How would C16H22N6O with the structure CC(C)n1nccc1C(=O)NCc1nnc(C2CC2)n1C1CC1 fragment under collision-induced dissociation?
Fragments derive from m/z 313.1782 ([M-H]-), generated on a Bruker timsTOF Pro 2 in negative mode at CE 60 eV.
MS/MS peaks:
66.034 6
67.031 100 C3H3N2-
81.046 12
82.066 11
CCS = 181.0
